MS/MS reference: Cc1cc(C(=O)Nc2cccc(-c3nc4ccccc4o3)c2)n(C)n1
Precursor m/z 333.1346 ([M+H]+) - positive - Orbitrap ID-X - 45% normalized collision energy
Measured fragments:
56.0495 | 8
97.0760 | 100 = C5H9N2+
123.0553 | 32 = C6H7N2O+
194.0603 | 8 = C13H8NO+
209.0714 | 7 = C13H9N2O+
212.0709 | 7
227.0818 | 5
237.0663 | 51 = C14H9N2O2+
333.1349 | 14 = C19H17N4O2+
